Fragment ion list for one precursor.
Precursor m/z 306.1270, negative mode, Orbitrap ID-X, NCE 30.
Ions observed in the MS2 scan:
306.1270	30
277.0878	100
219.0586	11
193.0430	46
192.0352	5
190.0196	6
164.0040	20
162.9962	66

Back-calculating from [M-H]-, 306.1270 + 1.0073 yields a neutral mass of 307.1343 Da.
Accurate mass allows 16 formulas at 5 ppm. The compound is C15H21N3O2S (-3.8 ppm, 7 rings plus double bonds).
Peak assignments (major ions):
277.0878 C13H15N3O2S-, loss of C2H5
219.0586 C11H11N2OS-, loss of morpholine (C4H9NO)
193.0430 C9H9N2OS-, loss of C6H11NO
192.0352 C9H8N2OS-, loss of C6H12NO
190.0196 C9H6N2OS-, loss of C6H14NO
164.0040 C7H4N2OS-, loss of C8H16NO
162.9962 C7H3N2OS-, loss of C8H17NO
How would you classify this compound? Organoheterocyclic compounds > Benzimidazoles
Matched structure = Fabomotizole, C15H21N3O2S, CCOc1ccc2nc(SCCN3CCOCC3)[nH]c2c1
